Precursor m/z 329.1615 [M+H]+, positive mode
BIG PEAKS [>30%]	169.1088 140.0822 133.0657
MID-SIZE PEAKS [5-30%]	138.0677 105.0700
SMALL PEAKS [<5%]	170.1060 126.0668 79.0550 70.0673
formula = C17H20N4O3
fragments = 169.1088 C7H13N4O+, 140.0822 C6H10N3O+, 138.0677 C6H8N3O+, 133.0657 C9H9O+, 105.0700 C8H9+
smiles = O=C(Cc1ccc2c(c1)CCO2)N1CCCC(c2nc(=O)[nH][nH]2)C1
instrument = Bruker timsTOF Pro 2
collision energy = 40 eV
ccs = 248.1
